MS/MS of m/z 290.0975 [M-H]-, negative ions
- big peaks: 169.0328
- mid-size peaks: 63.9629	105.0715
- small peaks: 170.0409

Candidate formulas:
C9H20F2NO5P (+0.2 ppm), C14H17N3O2S (+2.2 ppm), C9H12F3N7O (-2.6 ppm), C11H15F6NO (-3.5 ppm), C9H17F4N3OS (+6.6 ppm); 35 CHNOPSFCl formulas within 10 ppm
Neutral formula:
C14H17N3O2S
Annotate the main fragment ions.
169.0328 C8H9O2S-, 105.0715 C8H9-, 63.9629 O2S-
Structure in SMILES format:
Cc1ccc(S(=O)(=O)Cc2nc(C3CC3)n[nH]2)cc1C
Title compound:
3-cyclopropyl-5-[(3,4-dimethylbenzenesulfonyl)methyl]-1H-1,2,4-triazole
Instrument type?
Bruker timsTOF Pro 2
Collision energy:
20/40/60 eV combined
CCS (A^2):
164.6
